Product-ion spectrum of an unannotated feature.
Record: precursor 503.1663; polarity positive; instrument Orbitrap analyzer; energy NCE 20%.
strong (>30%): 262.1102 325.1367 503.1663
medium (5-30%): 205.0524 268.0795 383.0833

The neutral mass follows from [M+H]+ as 503.1663 - 1.0073 = 502.1590 Da.
5 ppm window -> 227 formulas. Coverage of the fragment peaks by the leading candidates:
C19H23N10O5P -0.1 ppm, 100%
C20H23ClN10O4 -0.4 ppm, 100%
C27H27N4O2PS -0.4 ppm, 100%
C24H26N2O10 +0.6 ppm, 100%
C28H27ClN4OS -0.8 ppm, 100%
Fragment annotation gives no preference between C28H27ClN4OS and C24H26N2O10; C28H27ClN4OS is the formula (-0.8 ppm, RDBE 17).
Peak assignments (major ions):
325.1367 C19H21N2OS+, loss of C9H7ClN2
268.0795 C16H14NOS+, loss of C12H14ClN3
262.1102 C14H17ClN3+, loss of C14H11NOS
205.0524 C11H10ClN2+, loss of C17H18N2OS
Putative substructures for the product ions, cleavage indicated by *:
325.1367 *CCN(C)CCNc1ccc(C)c2sc3ccccc3c(=O)c12
268.0795 *CCNc1ccc(C)c2sc3ccccc3c(=O)c12
262.1102 *CCN(C)CCNc1ccnc2cc(Cl)ccc12
205.0524 *CCNc1ccnc2cc(Cl)ccc12
Formula C28H27ClN4OS - structure N(CCN(C)CCNc1ccnc2cc(Cl)ccc12)c1ccc(C)c2sc3ccccc3c(=O)c12.
